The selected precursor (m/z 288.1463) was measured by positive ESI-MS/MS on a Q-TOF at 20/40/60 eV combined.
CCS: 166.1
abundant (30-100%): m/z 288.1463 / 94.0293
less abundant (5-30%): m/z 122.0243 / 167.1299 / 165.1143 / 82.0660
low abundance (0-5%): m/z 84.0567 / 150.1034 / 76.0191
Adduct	[M+H]+
Neutral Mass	287.1382
Precursor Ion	C14H18N5O2+
Fragments	167.1299 C8H15N4+, 165.1143 C8H13N4+, 122.0243 C6H4NO2+, 94.0293 C5H4NO+, 82.0660 C5H8N+
Formula	C14H17N5O2
Rdbe	9
Groups	amide, pyridine, piperidine
Smiles	Cn1cnnc1C1CCN(C(=O)c2cncc(O)c2)CC1
